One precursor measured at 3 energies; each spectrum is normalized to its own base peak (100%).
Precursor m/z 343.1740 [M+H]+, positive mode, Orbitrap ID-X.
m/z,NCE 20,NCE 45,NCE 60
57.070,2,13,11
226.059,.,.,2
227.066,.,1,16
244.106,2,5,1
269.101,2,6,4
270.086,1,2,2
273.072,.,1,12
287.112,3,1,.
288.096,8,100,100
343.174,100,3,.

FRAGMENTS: 57.070 C4H9+
FORMULA: C16H21F3N4O
SMILES: CC(C)CNC(=O)c1cc2nc(C(C)(C)C)cc(C(F)(F)F)n2n1
NAME: 5-tert-butyl-N-(2-methylpropyl)-7-(trifluoromethyl)pyrazolo[1,5-a]pyrimidine-2-carboxamide
